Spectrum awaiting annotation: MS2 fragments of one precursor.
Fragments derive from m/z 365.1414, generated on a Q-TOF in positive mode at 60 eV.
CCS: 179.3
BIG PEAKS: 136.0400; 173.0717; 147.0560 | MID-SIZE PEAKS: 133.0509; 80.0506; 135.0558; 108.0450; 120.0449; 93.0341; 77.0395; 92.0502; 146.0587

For [M+H]+ the neutral molecule weighs 365.1414 - 1.0073 = 364.1341.
Elemental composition C20H17FN4O2 (+1.6 ppm, RDBE 14), picked from 102 formulas within 10 ppm.
Main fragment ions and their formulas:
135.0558 C7H7N2O+, loss of C13H11FN2O
120.0449 C7H6NO+, loss of C13H12FN3O
Substructure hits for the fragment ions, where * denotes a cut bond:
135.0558 *N(*)c1nc2ccccc2o1
120.0449 *c1nc2ccccc2o1
Record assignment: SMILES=Fc1ccc(-c2noc(C3CCCN(c4nc5ccccc5o4)C3)n2)cc1; formula=C20H17FN4O2
